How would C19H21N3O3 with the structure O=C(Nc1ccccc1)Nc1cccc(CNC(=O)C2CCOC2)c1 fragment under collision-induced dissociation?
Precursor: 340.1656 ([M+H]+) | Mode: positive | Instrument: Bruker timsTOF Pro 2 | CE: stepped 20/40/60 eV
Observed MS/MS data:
Dominant [> 30 %] at m/z 132.045 [C8H6NO+] 225.103 [C14H13N2O+] 247.109 [C13H15N2O3+].
Intermediate [5–30 %] at m/z 94.066 [C6H8N+] 106.066 [C7H8N+] 340.167 [C19H22N3O3+] 221.129 [C12H17N2O2+] 77.040 [C6H5+] 242.129 [C14H16N3O+] 104.050 [C7H6N+] 93.058 [C6H7N+] 149.069.
Minor [≤ 5 %] at m/z 180.082 210.079 [C13H10N2O+] 182.096 207.093 [C14H11N2+].
